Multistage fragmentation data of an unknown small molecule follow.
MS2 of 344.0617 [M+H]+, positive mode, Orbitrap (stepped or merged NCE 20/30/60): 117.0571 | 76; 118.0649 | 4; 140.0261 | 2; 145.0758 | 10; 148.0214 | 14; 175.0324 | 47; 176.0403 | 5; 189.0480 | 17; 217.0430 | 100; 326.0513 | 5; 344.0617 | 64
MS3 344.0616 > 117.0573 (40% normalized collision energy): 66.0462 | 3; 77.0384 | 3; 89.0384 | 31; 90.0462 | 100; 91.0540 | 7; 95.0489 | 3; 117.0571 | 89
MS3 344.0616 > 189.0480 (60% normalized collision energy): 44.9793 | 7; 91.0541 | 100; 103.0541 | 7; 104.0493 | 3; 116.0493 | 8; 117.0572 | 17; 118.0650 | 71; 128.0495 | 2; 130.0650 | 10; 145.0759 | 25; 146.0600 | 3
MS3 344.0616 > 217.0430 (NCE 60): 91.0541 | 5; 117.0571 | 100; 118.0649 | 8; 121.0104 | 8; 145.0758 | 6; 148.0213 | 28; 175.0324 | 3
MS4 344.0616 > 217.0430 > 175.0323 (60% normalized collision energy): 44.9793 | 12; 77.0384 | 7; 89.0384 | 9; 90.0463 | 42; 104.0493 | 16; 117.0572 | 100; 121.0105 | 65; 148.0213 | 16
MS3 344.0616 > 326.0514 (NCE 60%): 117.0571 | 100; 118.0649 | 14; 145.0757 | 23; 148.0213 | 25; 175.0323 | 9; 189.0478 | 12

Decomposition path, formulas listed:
C17H15ClN3OS+ -(C9H8ClN2OS)-> C8H7N+
C17H15ClN3OS+ -(C7H6ClNO)-> C10H9N2S+
C17H15ClN3OS+ -(C6H6ClN)-> C11H9N2OS+ -(C2H2O)-> C9H7N2S+
C17H15ClN3OS+ -(H2O)-> C17H13ClN3S+
Formula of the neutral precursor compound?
C17H14ClN3OS
Deduced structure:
O=C(CSc1ncc(-c2ccccc2)[nH]1)Nc1cccc(Cl)c1
